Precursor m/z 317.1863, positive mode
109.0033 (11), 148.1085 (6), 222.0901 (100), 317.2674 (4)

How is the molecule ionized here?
[M+NH4]+
Formulas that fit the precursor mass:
C18H21NO3 (+1.1 ppm), C13H24F3NOS (-2.0 ppm), C11H26FN3OS2 (+7.8 ppm); 25 CHNOPSFCl formulas within 10 ppm
Formula:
C18H21NO3
Which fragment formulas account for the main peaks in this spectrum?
222.0901 C15H12NO+
What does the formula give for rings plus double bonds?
9
Compound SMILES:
CCOCc1cccc(NC(=O)C(OC)c2ccccc2)c1
Name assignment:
N-[3-(ethoxymethyl)phenyl]-2-methoxy-2-phenylacetamide
MS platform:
Bruker timsTOF Pro 2
Energy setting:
20 eV
CCS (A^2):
247.8
